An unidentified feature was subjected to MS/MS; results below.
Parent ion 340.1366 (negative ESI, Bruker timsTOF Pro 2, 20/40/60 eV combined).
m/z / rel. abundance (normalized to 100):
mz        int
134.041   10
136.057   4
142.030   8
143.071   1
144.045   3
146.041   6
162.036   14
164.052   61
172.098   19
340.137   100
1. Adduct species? [M-H]-
2. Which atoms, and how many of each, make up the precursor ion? C17H20F2NO4-
3. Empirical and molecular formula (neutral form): C17H21F2NO4
4. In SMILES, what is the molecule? O=C(CCc1cccc(F)c1F)NCC(C(=O)O)C1CCOCC1
